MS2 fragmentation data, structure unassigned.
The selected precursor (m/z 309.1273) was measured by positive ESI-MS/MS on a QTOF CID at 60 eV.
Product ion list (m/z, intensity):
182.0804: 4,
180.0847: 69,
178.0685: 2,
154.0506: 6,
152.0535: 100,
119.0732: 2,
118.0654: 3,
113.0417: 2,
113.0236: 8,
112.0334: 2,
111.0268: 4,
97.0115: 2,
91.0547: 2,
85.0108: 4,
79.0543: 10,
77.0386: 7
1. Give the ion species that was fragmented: [M+H]+
2. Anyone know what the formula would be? C15H20N2O3S
3. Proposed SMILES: O=C(O)C1CC1C(=O)NCCCc1nc2c(s1)CCCC2
